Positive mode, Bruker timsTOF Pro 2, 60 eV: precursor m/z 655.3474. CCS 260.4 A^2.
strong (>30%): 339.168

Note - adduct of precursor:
[2M+Na]+
Assigned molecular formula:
C18H24N2O3
Major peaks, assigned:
339.168 C18H24N2NaO3+
